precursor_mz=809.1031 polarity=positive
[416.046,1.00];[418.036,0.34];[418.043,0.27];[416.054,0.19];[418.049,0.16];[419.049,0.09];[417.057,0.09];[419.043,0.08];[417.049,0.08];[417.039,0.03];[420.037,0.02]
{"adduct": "[2M+Na]+", "formula": "C17H14Cl2FN5O", "precursor_ion": "C34H28Cl4F2N10NaO2+", "instrument": "Bruker timsTOF Pro 2", "collision_energy": "20 eV"}
